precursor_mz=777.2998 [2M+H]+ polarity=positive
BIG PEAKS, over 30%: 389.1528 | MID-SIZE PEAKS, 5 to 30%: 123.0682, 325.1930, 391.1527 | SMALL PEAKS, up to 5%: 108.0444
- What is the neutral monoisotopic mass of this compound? 388.1457
- Neutral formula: C20H24N2O4S
- Inferred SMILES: O=S(=O)(Nc1ccccc1OC)c1ccc(C(=O)N2CCCCCC2)cc1
- Which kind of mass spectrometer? Bruker timsTOF Pro 2
- Collision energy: 40 eV
- CCS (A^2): 270.3
